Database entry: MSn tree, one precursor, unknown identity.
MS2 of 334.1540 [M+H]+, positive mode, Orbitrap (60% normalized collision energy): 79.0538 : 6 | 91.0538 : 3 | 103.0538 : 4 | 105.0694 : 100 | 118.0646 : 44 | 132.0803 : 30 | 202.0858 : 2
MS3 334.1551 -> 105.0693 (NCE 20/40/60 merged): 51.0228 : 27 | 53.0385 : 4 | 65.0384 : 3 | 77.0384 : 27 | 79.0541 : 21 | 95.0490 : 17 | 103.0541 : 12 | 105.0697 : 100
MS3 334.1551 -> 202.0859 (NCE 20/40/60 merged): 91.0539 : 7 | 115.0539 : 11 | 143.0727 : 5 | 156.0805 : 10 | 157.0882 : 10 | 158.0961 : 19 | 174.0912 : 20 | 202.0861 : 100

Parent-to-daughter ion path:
C20H20N3O2+ -(C12H11N3O2)-> C8H9+
C20H20N3O2+ -(C8H8N2)-> C12H12NO2+
- Which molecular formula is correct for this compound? C20H19N3O2
- 2D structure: COc1c(C#N)cc(C#N)cc1OCCCN1Cc2ccccc2C1
